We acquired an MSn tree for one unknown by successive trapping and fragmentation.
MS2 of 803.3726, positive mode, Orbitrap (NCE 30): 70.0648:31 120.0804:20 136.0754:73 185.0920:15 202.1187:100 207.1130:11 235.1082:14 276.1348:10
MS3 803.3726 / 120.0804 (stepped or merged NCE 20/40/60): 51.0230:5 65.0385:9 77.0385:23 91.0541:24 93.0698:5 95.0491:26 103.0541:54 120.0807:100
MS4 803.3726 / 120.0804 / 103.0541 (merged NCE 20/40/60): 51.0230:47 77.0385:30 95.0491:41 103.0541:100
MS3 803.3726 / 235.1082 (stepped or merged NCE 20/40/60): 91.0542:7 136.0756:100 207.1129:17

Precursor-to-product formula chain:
C40H51N8O10+, minus C32H41N7O10 gives C8H10N+, minus H3N gives C8H7+
C40H51N8O10+, minus C28H36N6O7 gives C12H15N2O3+
Which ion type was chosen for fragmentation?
[M+H]+
Assigned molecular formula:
C40H50N8O10
Class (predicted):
Amino acids, peptides, and analogues
Common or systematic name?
Dermorphin
Translate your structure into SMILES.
CC(NC(=O)C(N)Cc1ccc(O)cc1)C(=O)NC(Cc1ccccc1)C(=O)NCC(=O)NC(Cc1ccc(O)cc1)C(=O)N1CCCC1C(=O)NC(CO)C(N)=O
